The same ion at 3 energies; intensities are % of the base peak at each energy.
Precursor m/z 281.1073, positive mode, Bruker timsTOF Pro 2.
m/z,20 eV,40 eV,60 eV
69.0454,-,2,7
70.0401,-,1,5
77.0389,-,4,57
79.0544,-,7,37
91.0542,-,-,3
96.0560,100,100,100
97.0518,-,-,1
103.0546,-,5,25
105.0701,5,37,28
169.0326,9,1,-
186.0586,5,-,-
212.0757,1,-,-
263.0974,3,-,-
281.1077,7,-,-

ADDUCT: [M+H]+
FORMULA: C12H16N4O2S
SMILES: Cc1ccc(S(=O)(=O)NC(C)c2nc[nH]n2)cc1C
NAME: 3,4-dimethyl-N-[1-(1H-1,2,4-triazol-3-yl)ethyl]benzene-1-sulfonamide
